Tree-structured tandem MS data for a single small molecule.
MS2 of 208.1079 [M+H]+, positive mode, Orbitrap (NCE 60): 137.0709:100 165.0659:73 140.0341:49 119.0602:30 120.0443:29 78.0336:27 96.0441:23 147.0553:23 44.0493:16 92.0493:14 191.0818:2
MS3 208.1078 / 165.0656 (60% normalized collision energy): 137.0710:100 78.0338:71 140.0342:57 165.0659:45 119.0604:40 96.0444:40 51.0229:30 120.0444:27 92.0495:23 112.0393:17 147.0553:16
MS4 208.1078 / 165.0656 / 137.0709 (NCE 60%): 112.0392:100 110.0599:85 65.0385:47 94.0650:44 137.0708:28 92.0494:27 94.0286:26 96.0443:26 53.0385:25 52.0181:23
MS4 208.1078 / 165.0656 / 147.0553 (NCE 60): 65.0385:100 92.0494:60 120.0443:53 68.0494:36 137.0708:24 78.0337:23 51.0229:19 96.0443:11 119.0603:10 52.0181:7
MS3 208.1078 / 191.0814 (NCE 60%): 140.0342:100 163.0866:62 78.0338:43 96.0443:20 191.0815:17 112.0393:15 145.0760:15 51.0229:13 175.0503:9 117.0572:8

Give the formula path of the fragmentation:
C10H14N3O2+, minus C2H5N gives C8H9N2O2+, minus CO gives C7H9N2O+
C10H14N3O2+, minus C2H5N gives C8H9N2O2+, minus H2O gives C8H7N2O+
C10H14N3O2+, minus H3N gives C10H11N2O2+
Candidate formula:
C10H13N3O2
Please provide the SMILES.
O=C(O)c1ccc(N2CCNCC2)nc1
